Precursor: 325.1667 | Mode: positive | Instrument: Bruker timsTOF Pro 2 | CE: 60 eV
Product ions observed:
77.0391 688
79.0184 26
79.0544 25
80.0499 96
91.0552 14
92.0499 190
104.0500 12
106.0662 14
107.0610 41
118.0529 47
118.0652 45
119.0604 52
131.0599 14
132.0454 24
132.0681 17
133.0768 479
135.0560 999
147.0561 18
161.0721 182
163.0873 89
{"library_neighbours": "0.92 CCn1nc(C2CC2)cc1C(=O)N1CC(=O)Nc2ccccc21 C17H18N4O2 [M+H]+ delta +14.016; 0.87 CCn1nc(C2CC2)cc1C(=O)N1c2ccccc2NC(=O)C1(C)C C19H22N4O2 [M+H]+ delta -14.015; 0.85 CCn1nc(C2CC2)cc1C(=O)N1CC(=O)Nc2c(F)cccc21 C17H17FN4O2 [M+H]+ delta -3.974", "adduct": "[M+H]+", "formula": "C18H20N4O2", "fragments": "135.0560 C7H7N2O+, 133.0768 C8H9N2+, 77.0391 C6H5+", "groups": "amide, lactam, benzene ring, pyrazole", "smiles": "CCn1nc(C2CC2)cc1C(=O)N1CC(=O)N(C)c2ccccc21"}
